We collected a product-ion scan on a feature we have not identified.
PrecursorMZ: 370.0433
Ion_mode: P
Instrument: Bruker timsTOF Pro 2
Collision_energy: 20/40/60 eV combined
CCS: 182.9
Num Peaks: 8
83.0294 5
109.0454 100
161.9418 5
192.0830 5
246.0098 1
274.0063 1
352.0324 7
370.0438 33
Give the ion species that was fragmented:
[M+H]+
Molecular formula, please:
C15H13ClFN3O3S
Write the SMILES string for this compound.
O=C(NC1CCN(Cc2ccc(F)cc2)C1=O)c1snc(O)c1Cl
